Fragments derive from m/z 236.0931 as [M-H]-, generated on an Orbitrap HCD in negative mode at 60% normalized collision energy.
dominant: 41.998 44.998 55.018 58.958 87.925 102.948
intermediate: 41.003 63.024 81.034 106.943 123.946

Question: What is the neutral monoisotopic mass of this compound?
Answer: 237.1001
Question: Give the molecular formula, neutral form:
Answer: C12H15NO4
